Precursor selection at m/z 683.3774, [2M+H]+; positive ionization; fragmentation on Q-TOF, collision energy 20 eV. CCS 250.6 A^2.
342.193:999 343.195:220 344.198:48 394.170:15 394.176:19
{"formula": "C18H23N5O2"}
